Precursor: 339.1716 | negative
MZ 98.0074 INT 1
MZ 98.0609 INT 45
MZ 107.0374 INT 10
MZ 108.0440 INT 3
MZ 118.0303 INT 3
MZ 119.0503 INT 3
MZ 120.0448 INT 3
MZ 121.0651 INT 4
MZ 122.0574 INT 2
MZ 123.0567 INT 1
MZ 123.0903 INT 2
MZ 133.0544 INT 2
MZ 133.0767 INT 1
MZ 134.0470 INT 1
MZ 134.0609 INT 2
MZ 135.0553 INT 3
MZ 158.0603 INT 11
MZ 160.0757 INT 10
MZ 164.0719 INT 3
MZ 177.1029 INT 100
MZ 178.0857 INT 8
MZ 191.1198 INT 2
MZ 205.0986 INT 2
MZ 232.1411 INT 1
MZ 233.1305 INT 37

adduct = [M-H]-
candidate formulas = C20H24N2O3 (+0.5 ppm), C15H27F3N2OS (-2.2 ppm), C14H30Cl2N4O (-2.3 ppm), C14H26F2N2O5 (-6.2 ppm), C12H29ClN6OS (-6.9 ppm); 42 CHNOPSFCl formulas within 10 ppm
formula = C20H24N2O3
fragments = 233.1305 C13H17N2O2-, 177.1029 C10H13N2O-, 158.0603 C10H8NO-, 107.0374 C6H5NO-, 98.0609 C5H8NO-
smiles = COc1ccccc1N1CCC(NC(=O)CCc2ccc(O)cc2)C1
name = 3-(4-hydroxyphenyl)-N-[1-(2-methoxyphenyl)pyrrolidin-3-yl]propanamide
instrument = Bruker timsTOF Pro 2
collision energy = 40 eV
ccs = 182.0
